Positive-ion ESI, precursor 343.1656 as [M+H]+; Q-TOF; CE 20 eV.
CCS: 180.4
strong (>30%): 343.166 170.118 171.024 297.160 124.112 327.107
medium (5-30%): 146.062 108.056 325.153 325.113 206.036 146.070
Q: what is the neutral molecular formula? C19H22N2O4
Known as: 1-(2-oxo-1,2,3,4-tetrahydroquinoline-4-carbonyl)-octahydro-1H-indole-2-carboxylic acid
What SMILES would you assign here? O=C1CC(C(=O)N2C(C(=O)O)CC3CCCCC32)c2ccccc2N1
